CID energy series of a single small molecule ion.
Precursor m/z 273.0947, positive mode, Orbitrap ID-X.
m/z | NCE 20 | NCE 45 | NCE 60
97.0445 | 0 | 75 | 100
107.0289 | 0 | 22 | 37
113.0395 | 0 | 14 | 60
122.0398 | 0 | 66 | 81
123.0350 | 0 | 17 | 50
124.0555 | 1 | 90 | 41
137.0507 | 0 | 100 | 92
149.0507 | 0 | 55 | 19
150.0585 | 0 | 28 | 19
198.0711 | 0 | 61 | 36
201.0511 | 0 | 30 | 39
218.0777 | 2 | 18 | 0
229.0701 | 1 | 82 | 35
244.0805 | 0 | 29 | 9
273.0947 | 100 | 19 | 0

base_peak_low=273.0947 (C14H11F2N4+); base_peak_high=97.0445 (C6H6F+)
ADDUCT	[M+H]+
FRAGMENTS	97.0445 C6H6F+
FORMULA	C14H10F2N4
SMILES	Nc1c(-c2ccc(F)cc2)nnn1-c1ccccc1F
